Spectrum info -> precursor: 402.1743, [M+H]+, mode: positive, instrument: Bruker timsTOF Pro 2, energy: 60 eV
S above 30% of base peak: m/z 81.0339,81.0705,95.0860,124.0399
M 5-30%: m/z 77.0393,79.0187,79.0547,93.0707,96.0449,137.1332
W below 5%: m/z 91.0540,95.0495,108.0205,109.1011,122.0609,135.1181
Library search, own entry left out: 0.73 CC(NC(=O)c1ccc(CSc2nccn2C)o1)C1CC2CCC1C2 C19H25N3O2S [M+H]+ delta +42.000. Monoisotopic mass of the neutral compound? 401.1661. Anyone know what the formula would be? C22H27NO4S. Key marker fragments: 77.0393 = phenyl. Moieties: amide, sulfone, benzene ring, furan. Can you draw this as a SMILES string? CC1(C)C2CCC1(C)C(NC(=O)c1ccc(CS(=O)(=O)c3ccccc3)o1)C2.
